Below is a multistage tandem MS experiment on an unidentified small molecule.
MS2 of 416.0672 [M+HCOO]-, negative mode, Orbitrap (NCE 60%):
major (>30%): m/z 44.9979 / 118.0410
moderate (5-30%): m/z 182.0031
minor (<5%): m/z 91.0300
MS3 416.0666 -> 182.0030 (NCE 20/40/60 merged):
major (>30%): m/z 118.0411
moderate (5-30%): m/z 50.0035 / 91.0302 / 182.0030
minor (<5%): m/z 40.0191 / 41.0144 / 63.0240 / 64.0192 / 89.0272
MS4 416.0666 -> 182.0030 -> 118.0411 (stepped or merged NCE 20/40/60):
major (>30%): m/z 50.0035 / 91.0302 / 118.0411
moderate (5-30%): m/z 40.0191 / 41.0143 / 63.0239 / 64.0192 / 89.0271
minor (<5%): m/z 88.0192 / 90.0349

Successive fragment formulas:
C17H14N5O6S- -(C11H10N2O4)-> C6H4N3O2S- -(O2S)-> C6H4N3-
Give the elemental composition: C16H13N5O4S
Deduced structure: N#CCN(c1ccc2c(c1)OCCO2)S(=O)(=O)c1ccc2nncn2c1
Q: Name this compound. N-(CYANOMETHYL)-N-(2,3-DIHYDRO-1,4-BENZODIOXIN-6-YL)-[1,2,4]TRIAZOLO[4,3-A]PYRIDINE-6-SULFONAMIDE
